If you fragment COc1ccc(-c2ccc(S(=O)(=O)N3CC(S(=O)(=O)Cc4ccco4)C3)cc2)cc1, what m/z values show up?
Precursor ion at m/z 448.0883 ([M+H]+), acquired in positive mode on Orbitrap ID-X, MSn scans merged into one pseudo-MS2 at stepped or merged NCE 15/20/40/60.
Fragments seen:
tall, 30-100%: [81.0332 [C5H5O+]]
medium, 5-30%: [53.0386 [C4H5+]	183.0805 [C13H11O+]]
short, 0-5%: [121.0644	139.0541 [C11H7+]	140.0620 [C11H8+]	168.0572 [C12H8O+]	199.0753	247.0421 [C13H11O3S+]]
